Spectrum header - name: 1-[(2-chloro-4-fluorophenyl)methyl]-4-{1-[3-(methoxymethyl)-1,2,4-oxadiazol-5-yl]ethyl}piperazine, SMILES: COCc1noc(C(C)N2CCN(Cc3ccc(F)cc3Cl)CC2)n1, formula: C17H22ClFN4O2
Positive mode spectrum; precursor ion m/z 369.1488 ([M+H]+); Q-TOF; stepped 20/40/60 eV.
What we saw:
255.1072 = 100, 143.0069 = 47, 198.0492 = 5, 84.0815 = 5, 369.1491 = 5, 112.1004 = 3, 97.0767 = 2
Ion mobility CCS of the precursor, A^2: 182.0
